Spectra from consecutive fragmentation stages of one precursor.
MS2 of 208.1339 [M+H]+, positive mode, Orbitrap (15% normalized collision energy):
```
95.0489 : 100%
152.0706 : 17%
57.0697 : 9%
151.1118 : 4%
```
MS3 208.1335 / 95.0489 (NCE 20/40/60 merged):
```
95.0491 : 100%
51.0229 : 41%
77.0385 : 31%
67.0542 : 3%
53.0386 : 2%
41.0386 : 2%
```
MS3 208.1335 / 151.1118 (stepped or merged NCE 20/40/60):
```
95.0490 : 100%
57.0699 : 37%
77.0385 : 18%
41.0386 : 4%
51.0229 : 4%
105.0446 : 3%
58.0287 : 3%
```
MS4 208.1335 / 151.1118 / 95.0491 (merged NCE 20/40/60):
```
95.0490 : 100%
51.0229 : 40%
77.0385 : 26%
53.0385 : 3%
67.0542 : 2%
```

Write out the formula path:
C12H18NO2+, minus C6H11NO gives C6H7O+
C12H18NO2+, minus C2H3NO gives C10H15O+, minus C4H8 gives C6H7O+
Q: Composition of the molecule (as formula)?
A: C12H17NO2
Q: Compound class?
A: Benzene and substituted derivatives / Phenyl methylcarbamates
Q: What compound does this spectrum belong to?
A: Fenobucarb
Q: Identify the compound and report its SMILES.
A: c1(C(C)CC)ccccc1OC(=O)NC
